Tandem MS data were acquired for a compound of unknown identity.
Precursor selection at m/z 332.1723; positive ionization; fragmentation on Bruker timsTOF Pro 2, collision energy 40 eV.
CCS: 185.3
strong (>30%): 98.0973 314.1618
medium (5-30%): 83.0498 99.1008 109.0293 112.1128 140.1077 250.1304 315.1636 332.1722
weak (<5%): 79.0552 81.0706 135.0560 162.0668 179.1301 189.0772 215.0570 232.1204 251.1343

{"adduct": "[M+H]+", "formula": "C16H21N5O3", "smiles": "Cc1ccc(C(=O)Nc2ncn(CC(=O)N3CCCCCC3)n2)o1"}
